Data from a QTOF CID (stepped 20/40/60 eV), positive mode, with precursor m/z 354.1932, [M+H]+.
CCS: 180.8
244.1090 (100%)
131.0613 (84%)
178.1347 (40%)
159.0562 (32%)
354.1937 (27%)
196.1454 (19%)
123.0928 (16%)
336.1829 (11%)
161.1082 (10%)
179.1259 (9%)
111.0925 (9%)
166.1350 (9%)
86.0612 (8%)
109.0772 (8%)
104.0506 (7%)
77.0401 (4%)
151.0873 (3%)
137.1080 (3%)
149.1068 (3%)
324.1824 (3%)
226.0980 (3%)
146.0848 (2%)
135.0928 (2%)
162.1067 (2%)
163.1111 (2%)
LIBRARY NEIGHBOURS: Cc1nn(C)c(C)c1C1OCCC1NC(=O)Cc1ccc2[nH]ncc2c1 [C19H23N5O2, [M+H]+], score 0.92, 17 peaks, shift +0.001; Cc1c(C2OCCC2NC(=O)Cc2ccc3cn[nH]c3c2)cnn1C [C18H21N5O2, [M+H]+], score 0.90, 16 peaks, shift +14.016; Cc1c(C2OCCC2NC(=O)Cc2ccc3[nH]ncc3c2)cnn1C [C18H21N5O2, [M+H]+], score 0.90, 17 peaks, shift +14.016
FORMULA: C19H23N5O2
FRAGMENTS: 244.1090 C13H14N3O2+; 178.1347 C10H16N3+; 131.0613 C8H7N2+
SMILES: Cc1nn(C)c(C)c1C1OCCC1NC(=O)Cc1n[nH]c2ccccc12
